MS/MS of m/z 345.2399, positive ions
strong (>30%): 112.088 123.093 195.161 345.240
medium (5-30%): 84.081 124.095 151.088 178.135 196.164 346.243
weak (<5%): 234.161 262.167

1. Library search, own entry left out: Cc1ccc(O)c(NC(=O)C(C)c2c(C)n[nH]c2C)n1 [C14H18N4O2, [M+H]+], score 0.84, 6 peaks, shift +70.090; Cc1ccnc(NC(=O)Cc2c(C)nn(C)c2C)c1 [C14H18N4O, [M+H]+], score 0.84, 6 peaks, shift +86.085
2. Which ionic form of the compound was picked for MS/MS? [M+H]+
3. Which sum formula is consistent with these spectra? C18H28N6O
4. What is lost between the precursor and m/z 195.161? C8H10N2O
5. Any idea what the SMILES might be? O=C(Cc1c(C)nn(C)c1C)N1CCCCC1c1n[nH]c(C(C)C)n1
6. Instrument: Bruker timsTOF Pro 2
7. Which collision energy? stepped 20/40/60 eV
8. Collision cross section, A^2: 189.9
